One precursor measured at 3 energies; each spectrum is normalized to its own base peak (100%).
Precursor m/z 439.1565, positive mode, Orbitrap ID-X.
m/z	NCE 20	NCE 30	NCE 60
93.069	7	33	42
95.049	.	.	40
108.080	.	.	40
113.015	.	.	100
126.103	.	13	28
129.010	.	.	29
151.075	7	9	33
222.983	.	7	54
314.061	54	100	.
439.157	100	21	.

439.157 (C20H28ClN4O3S+) rules the low-energy spectrum, and 113.015 (C6H6Cl+) rules the high-energy one.
Adduct	[M+H]+
Fragments	314.061 C14H17ClNO3S+; 129.010 C6H6ClO+; 126.103 C6H12N3+; 113.015 C6H6Cl+; 108.080 C7H10N+; 93.069 C7H9+
Formula	C20H27ClN4O3S
Smiles	COc1ccc(Cl)cc1S(=O)(=O)N1C2CCC1CC(n1cc(C(C)(C)C)nn1)C2
